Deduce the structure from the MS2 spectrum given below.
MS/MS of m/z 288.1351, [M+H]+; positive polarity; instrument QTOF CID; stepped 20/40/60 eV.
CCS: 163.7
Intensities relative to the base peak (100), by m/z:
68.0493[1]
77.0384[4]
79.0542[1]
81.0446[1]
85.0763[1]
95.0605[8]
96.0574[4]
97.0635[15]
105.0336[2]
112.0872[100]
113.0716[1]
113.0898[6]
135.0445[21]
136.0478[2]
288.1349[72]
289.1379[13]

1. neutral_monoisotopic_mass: 287.1270
2. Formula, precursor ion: C15H18N3O3+
3. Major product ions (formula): 135.0445 C8H7O2+; 112.0872 C5H10N3+; 96.0574 C4H6N3+; 95.0605 C5H7N2+; 77.0384 C6H5+
4. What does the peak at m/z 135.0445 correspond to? C8H7O2+
5. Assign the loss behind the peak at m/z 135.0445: C7H11N3O
6. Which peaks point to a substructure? 135.0445 = methylenedioxybenzyl or methoxybenzoyl, 77.0384 = phenyl
7. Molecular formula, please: C15H17N3O3
8. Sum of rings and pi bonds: 9
9. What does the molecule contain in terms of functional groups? amide; benzene ring; pyrazole
10. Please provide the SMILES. Cc1cc(NC(=O)CCc2ccc3c(c2)OCO3)n(C)n1
